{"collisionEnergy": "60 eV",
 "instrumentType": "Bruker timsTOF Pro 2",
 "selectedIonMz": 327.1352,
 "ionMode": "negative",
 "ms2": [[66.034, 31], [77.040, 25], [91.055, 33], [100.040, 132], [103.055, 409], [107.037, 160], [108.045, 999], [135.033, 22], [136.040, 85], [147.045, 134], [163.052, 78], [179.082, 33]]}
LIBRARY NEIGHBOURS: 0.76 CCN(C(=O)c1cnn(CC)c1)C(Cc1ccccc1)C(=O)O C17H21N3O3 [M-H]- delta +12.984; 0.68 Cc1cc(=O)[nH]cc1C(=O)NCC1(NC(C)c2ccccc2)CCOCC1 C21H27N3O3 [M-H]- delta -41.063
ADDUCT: [M-H]-
CANDIDATE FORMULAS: C18H20N2O4 (+0.5 ppm), C16H25O5P (-4.5 ppm), C18H21ClN4 (-9.1 ppm); 52 CHNOPSFCl formulas within 10 ppm
FORMULA: C18H20N2O4
PRECURSOR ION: C18H19N2O4-
FRAGMENTS: 147.045 C9H7O2-; 108.045 C6H6NO-; 103.055 C8H7-
RDBE: 10
SMILES: CCN(C(=O)c1ccc(C)[nH]c1=O)C(Cc1ccccc1)C(=O)O
NAME: 2-[N-ethyl-1-(6-methyl-2-oxo-1,2-dihydropyridin-3-yl)formamido]-3-phenylpropanoic acid
